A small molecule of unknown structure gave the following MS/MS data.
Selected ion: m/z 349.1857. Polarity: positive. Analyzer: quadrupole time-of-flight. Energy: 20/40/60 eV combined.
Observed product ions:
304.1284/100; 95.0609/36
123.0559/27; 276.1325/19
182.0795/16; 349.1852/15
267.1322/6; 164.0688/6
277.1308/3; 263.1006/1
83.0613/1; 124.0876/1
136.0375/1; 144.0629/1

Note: [M+H]+ assumed; M = 349.1857 - 1.0073 = 348.1784 Da.
Elemental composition C15H23F3N4O2 (+3.2 ppm, RDBE 5), picked from 41 formulas within 10 ppm.
With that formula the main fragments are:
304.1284 C13H17F3N3O2+, loss of dimethylamine or ethylamine (C2H7N)
276.1325 C12H17F3N3O+, loss of C3H7NO
267.1322 C11H18F3N2O2+, loss of C4H6N2
182.0795 C7H11F3NO+, loss of C8H13N3O
164.0688 C7H9F3N+, loss of C8H15N3O2
123.0559 C6H7N2O+, loss of C9H17F3N2O
95.0609 C5H7N2+, loss of C10H17F3N2O2
Portions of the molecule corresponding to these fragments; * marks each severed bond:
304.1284 *C(C(=O)N1CCC(CO)(C(F)(F)F)CC1)c1cncn1C
276.1325 *C(C(=O)N1CCC(*)(C(F)(F)F)CC1)c1cncn1C
267.1322 *C(C(=O)N1CCC(CO)(C(F)(F)F)CC1)N(C)C
182.0795 *N1CCC(CO)(C(F)(F)F)CC1
Confirmed: CN(C)C(C(=O)N1CCC(CO)(C(F)(F)F)CC1)c1cncn1C (C15H23F3N4O2).
